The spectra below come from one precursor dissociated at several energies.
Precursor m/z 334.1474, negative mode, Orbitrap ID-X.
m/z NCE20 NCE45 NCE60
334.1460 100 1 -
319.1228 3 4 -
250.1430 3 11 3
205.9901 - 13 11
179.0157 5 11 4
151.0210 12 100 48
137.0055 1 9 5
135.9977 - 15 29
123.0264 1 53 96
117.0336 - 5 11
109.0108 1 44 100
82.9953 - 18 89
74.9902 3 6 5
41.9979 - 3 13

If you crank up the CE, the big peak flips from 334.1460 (C18H24NO3S-) to 109.0108 (C6H5S-).
Ion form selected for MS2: [M-H]-
Fragment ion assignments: 250.1430 C14H20NO3-; 205.9901 C9H4NO3S-; 179.0157 C9H7O2S-; 151.0210 C8H7OS-; 135.9977 C7H4OS-; 123.0264 C7H7S-; 109.0108 C6H5S-; 82.9953 C4H3S-
Molecular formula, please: C18H25NO3S
In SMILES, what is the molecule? CCCCC(CC)CN1C(=O)C(O)=C(C(C)=O)C1c1cccs1
